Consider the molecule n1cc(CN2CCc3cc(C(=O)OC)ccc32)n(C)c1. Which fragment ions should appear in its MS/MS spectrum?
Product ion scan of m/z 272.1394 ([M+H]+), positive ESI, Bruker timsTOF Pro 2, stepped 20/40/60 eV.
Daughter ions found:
# S, above 30% of base peak
95.061 [C5H7N2+]; 96.069 [C5H8N2+]; 130.066 [C9H8N+]; 190.087 [C11H12NO2+]; 272.140 [C15H18N3O2+]
# M, 5-30%
83.061 [C4H7N2+]
# W, below 5%
158.060 [C10H8NO+]; 174.056 [C10H8NO2+]
CCS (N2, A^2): 171.7
